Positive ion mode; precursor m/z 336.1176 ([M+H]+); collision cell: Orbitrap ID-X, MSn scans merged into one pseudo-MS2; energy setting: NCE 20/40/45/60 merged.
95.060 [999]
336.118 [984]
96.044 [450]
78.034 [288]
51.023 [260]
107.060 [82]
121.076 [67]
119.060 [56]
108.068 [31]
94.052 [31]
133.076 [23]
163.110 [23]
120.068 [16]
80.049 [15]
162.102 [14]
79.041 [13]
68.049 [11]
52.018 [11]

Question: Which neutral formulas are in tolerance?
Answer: C16H18FN3O2S (-0.2 ppm), C14H20F2NO4P (+1.6 ppm), C11H21F3NO5P (-1.9 ppm), C13H16F3N3O4 (+3.1 ppm), C18H19ClFNO2 (+4.4 ppm); 32 CHNOPSFCl formulas within 5 ppm
Question: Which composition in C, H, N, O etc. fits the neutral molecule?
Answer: C16H18FN3O2S
Question: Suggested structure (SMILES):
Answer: Cc1cc(S(=O)(=O)N2CCN(c3ccccn3)CC2)ccc1F
